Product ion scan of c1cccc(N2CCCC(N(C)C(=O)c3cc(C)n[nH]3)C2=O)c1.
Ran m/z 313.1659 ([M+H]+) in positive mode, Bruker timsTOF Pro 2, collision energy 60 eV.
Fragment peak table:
# low abundance
91.055,117.058,118.065,130.066
# less abundant
77.039,84.081,106.066,131.073,144.081
# abundant
104.050,109.040,146.097
Collision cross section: 174.6
